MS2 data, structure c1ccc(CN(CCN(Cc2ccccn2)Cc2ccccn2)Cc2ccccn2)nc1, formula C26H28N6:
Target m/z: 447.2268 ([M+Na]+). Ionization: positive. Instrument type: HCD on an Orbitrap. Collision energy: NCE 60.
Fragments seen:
129.0422 <6%> C6H6N2Na+ / 142.0501 <4%> C7H7N2Na+ / 143.0579 <100%> C7H8N2Na+ / 157.0735 <4%> C8H10N2Na+ / 170.0689 <3%> /
220.0847 <2%> C12H11N3Na+ / 261.1108 <3%> C14H14N4Na+ / 263.1265 <14%> C14H16N4Na+ / 354.1688 <9%> C20H21N5Na+
